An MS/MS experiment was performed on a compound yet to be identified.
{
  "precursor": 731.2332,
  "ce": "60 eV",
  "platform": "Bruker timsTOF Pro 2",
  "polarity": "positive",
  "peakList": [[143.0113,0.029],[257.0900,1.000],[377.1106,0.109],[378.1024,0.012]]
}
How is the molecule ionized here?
[2M+Na]+
Formula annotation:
C19H18N2O5
Candidate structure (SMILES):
c12ccc(NC(=O)C3CCCN3C(=O)c3ccccc3O)cc1OCO2
